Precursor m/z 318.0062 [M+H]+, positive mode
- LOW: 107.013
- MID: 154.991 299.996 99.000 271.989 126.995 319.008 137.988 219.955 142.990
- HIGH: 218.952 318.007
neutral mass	316.9986
candidate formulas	C9H14Cl2FN3S2 (-0.3 ppm), C9H8ClN5O4S (+1.2 ppm), C14H5ClFN3O3 (-4.5 ppm), C14H4FNO7 (+5.5 ppm); 72 CHNOPSFCl formulas within 10 ppm
formula	C9H8ClN5O4S
groups	carboxylic acid, sulfonamide, benzene ring, aryl chloride
smiles	Cn1nnc(NS(=O)(=O)c2ccc(C(=O)O)c(Cl)c2)n1
instrument	Bruker timsTOF Pro 2
collision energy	stepped 20/40/60 eV
ccs	170.0
